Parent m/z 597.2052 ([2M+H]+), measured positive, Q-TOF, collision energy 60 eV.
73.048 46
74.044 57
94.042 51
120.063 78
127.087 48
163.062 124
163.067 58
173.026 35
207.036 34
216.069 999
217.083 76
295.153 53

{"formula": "C13H18N2O4S", "precursor_ion": "C26H37N4O8S2+", "fragments": "216.069 C9H14NO3S+, 173.026 C7H9O3S+, 127.087 C6H11N2O+", "smiles": "CS(=O)(=O)c1ccc(OCCNC(=O)NC2CC2)cc1"}
